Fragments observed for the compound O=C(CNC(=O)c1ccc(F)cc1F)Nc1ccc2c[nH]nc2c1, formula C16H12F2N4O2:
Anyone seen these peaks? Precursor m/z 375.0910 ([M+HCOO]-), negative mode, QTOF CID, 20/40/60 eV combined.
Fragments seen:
**Large (above 30% of base peak)** 215.057 [C10H7N4O2-] 329.086 [C16H11F2N4O2-]
**Medium (5-30%)** 132.055 [C7H6N3-] 152.030 [C8H4F2N-] 158.035 [C8H4N3O-] 196.021 [C9H4F2NO2-] 265.091 309.080 [C16H10FN4O2-]
**Small (below 5%)** 93.015 [C6H2F-] 120.024 [C7H3FN-] 150.034 172.053 187.063 [C9H7N4O-]
